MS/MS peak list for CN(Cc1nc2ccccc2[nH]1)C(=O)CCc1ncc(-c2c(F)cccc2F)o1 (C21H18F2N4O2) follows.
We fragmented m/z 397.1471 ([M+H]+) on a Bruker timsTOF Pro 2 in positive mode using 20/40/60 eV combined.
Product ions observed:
104.0499 4
119.0296 4
119.0608 11
127.0357 3
131.0609 48
133.0452 3
139.0358 85
153.0517 10
162.1030 14
188.0512 3
194.0418 65
208.0575 11
236.0523 100
267.0942 6
397.1475 79
Ion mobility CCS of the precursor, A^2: 191.9
